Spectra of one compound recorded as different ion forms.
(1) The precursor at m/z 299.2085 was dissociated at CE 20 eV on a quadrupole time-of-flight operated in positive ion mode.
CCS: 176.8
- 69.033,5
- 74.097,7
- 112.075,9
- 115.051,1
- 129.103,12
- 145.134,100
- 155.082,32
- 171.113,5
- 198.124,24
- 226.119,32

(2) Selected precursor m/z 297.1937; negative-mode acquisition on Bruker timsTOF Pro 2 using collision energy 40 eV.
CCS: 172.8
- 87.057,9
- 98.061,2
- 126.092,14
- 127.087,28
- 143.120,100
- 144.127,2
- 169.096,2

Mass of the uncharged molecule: 298.2012 from 299.2085 as [M+H]+, 298.2010 from 297.1937 as [M-H]-.
Q: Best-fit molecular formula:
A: C14H26N4O3
Q: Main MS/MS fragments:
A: from the [M+H]+ precursor, 226.119 C10H16N3O3+, 198.124 C9H16N3O2+, 155.082 C7H11N2O2+, 145.134 C7H17N2O+, 129.103 C6H13N2O+
Q: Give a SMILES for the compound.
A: CC(NC(=O)NCCNC(=O)C1CC1)C(=O)NC(C)CC
